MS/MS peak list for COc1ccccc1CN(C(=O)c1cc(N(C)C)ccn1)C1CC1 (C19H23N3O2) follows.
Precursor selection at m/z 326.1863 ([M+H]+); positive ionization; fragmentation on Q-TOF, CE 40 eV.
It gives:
• 77.0385 2
• 91.0545 100
• 93.0702 12
• 121.0652 57
• 185.0715 24
CCS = 177.3
